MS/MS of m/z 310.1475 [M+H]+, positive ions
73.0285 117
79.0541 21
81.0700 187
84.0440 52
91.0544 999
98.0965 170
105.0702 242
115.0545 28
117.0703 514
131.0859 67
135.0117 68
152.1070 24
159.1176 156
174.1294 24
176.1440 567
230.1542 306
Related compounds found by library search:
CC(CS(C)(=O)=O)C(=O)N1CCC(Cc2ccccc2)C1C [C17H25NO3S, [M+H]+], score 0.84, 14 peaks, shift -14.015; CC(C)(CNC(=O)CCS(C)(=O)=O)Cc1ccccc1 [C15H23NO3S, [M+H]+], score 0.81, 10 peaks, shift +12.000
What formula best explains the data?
C16H23NO3S
Major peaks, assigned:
230.1542 C15H20NO+; 176.1440 C12H18N+; 117.0703 C9H9+; 105.0702 C8H9+; 91.0544 C7H7+
Please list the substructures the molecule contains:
amide; sulfone; benzene ring; piperidine
Write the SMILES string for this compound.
CC1(c2ccccc2)CCCN(C(=O)CCS(C)(=O)=O)C1
Instrument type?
Bruker timsTOF Pro 2
Collision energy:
40 eV
Collision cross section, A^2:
167.9
